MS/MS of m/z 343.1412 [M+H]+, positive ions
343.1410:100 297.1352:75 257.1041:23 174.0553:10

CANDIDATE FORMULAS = C11H24Cl2N6O2 (+0.4 ppm), C14H27FO4S2 (+1.3 ppm), C16H23ClN2O4 (-2.1 ppm), C17H18N4O4 (+3.3 ppm), C12H18F4N4O3 (+7.1 ppm); 65 CHNOPSFCl formulas within 10 ppm
FORMULA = C17H18N4O4
FRAGMENTS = 297.1352 C16H17N4O2+; 257.1041 C13H13N4O2+; 174.0553 C10H8NO2+
SMILES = CC(C)(C(=O)O)n1cc(NC(=O)c2ccc3c(c2)CCC(=O)N3)cn1
NAME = 2-methyl-2-[4-(2-oxo-1,2,3,4-tetrahydroquinoline-6-amido)-1H-pyrazol-1-yl]propanoic acid
INSTRUMENT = Bruker timsTOF Pro 2
COLLISION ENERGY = 20 eV
CCS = 192.8
